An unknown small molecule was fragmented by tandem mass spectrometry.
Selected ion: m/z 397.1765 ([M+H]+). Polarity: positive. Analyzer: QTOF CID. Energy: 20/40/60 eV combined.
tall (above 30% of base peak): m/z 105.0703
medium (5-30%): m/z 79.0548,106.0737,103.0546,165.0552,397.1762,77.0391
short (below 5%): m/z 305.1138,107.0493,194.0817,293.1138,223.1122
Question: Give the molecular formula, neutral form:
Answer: C22H24N2O5
Question: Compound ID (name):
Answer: 2-{3-[({1-[(4-methylphenyl)methyl]-5-oxopyrrolidin-2-yl}formamido)methyl]phenoxy}acetic acid
Question: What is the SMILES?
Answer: Cc1ccc(CN2C(=O)CCC2C(=O)NCc2cccc(OCC(=O)O)c2)cc1
